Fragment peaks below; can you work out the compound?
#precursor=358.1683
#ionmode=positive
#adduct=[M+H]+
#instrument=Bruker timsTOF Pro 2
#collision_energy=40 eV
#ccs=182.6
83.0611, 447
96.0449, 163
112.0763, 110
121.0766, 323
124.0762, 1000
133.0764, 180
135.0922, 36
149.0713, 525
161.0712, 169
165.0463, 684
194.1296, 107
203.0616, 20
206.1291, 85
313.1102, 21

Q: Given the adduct [M+H]+, what is the neutral mass? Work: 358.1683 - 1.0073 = 357.1610 Da.
52 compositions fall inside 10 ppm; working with C18H20FN5O2 (+2.6 ppm; RDBE 11).
Interpretation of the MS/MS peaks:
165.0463 C8H6FN2O+, loss of C10H15N3O
149.0713 C8H9N2O+, loss of C10H12FN3O
124.0762 C7H10NO+, loss of C11H11FN4O
121.0766 C7H9N2+, loss of C11H12FN3O2
83.0611 C4H7N2+, loss of C14H14FN3O2
Structural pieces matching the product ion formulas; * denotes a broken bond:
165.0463 *CNc1nc2cc(F)ccc2o1
124.0762 *CC1CC(=O)N(CC)C1*
83.0611 *c1nccn1C
Hence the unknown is CCN1C(=O)CC(CNc2nc3cc(F)ccc3o2)C1c1nccn1C, corresponding to C18H20FN5O2.
